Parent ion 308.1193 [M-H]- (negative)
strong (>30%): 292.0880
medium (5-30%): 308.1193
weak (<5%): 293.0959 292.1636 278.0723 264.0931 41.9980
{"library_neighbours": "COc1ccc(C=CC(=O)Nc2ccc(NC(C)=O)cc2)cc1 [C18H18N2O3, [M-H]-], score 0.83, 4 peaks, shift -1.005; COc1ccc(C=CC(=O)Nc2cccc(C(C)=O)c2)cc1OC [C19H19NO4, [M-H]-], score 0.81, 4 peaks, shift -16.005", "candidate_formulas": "C7H18F3N5O5 (+1.9 ppm), C13H19N5O2S (+2.0 ppm), C11H24N3O3PS (-3.3 ppm), C12H21ClFN3O3 (+3.3 ppm), C18H16FN3O (-3.8 ppm); 17 CHNOPSFCl formulas within 5 ppm", "formula": "C18H16FN3O", "fragments": "292.0880 C17H11FN3O-; 278.0723 C16H9FN3O-; 264.0931 C16H11FN3-", "name": "Pyridone 6", "smiles": "CC(C)(C)c1nc2c3cc[nH]c(=O)c3c3cc(F)ccc3c2[nH]1", "instrument": "Orbitrap ID-X", "collision_energy": "NCE 60"}
